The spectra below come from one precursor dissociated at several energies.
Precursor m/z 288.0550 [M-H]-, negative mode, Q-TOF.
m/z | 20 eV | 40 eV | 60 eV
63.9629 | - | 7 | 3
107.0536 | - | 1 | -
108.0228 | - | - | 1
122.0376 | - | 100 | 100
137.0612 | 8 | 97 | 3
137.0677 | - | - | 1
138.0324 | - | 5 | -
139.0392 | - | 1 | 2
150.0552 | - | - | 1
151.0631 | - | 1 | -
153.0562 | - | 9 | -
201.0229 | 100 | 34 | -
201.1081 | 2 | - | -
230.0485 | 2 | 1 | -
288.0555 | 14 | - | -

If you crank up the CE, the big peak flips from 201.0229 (C8H9O4S-) to 122.0376 (C7H6O2-).
Fragments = 201.0229 C8H9O4S-; 137.0612 C8H9O2-; 122.0376 C7H6O2-
Formula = C11H15NO6S
Smiles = COc1cc(OC)cc(S(=O)(=O)N(C)CC(=O)O)c1
